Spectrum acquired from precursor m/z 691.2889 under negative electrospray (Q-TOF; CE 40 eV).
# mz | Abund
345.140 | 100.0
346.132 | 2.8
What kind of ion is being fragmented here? [2M-H]-. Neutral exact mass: 346.1463. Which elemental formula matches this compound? C17H22N4O2S. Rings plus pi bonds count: 9.
